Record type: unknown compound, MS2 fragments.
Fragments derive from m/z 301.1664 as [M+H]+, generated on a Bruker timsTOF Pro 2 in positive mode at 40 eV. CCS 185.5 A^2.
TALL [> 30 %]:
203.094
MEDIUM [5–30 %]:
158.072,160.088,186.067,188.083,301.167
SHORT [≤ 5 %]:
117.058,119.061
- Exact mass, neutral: 300.1586
- Which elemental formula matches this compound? C16H20N4O2
- Calc. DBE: 9
- Report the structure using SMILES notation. Cn1cc(-c2cncc(C(=O)NC3CCC(O)CC3)c2)cn1
